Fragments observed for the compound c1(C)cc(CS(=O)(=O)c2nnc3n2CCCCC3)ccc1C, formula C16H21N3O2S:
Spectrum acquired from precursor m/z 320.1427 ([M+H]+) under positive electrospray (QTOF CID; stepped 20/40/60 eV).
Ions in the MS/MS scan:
peaks = [(91.055,11.3,"C7H7+"),(117.071,4.0,"C9H9+"),(119.087,75.2,"C9H11+"),(138.104,9.1,"C7H12N3+"),(150.104,12.5),(201.127,5.4),(256.182,100.0),(320.144,8.1,"C16H22N3O2S+")]
Collision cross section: 170.2
